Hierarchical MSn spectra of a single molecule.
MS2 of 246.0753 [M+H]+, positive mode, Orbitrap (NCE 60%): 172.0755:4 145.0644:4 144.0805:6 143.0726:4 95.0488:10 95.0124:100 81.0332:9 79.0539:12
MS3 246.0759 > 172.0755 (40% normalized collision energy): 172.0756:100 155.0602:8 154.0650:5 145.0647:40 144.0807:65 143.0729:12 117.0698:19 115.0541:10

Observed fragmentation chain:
C13H12NO4+ -(C2H2O3)-> C11H10NO+
Question: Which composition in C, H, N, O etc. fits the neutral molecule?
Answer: C13H11NO4
Question: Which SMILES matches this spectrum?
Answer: Cc1ccc(C(=O)O)cc1NC(=O)c1ccco1
